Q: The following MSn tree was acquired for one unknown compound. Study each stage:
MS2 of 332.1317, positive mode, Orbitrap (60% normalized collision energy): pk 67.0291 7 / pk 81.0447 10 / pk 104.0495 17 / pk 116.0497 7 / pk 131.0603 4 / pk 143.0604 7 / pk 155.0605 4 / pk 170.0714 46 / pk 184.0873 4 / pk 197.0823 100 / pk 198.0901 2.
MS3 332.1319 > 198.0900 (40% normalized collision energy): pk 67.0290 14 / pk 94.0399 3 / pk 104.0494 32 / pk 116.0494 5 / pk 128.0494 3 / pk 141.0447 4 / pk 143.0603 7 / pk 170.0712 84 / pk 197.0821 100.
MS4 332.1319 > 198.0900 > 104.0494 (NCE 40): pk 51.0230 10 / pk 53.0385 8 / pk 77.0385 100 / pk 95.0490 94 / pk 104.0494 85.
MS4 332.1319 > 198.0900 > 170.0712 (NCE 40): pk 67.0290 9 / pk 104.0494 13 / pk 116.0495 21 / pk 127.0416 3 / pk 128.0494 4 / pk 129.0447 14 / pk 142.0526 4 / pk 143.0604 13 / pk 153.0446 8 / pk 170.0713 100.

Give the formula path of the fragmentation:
C16H16F2N5O+ -(C5H6F2NO)-> C11H10N4+ -(CH2N)-> C10H8N3+
ADDUCT: [M+H]+
FORMULA: C16H15F2N5O
SMILES: Cn1nc(-c2ccccc2)c2c(NC(=O)C3CC3C(F)F)[nH]nc21
